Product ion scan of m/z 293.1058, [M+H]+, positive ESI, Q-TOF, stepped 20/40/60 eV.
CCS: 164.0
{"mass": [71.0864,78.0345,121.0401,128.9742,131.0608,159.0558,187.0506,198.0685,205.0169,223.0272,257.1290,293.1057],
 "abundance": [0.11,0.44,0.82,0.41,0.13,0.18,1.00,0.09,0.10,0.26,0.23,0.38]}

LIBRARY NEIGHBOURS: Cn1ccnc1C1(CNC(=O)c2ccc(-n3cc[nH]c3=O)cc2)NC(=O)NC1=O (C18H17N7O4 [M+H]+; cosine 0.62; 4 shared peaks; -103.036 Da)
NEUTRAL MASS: 292.0979
CANDIDATE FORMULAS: C15H17ClN2O2 (+2.3 ppm), C8H14ClFN8O (+7.6 ppm), C12H21ClN2O2S (-9.3 ppm); 41 CHNOPSFCl formulas within 10 ppm
FORMULA: C15H17ClN2O2
PRECURSOR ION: C15H18ClN2O2+
FRAGMENTS: 187.0506 C10H7N2O2+; 121.0401 C6H5N2O+; 78.0345 C5H4N+
GROUPS: amide, pyridine, furan, aryl chloride
SMILES: CC(C)(C)CN(C(=O)c1ccc(Cl)o1)c1ccccn1
